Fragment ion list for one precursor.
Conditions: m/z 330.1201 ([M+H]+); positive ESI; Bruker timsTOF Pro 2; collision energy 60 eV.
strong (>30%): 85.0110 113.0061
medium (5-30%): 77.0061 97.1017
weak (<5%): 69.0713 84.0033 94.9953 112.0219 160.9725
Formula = C15H23NO3S2
Smiles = CCS(=O)(=O)c1ccc(CNC(=O)CC2CCCCC2)s1
